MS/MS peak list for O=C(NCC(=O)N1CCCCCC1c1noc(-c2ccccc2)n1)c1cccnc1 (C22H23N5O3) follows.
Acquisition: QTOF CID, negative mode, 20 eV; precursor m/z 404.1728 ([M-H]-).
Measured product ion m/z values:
145.0410 <100>
404.1728 <70>
273.1362 <33>
242.1282 <18>
120.0447 <5>
161.0354 <4>
242.1354 <3>
CCS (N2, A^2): 202.6
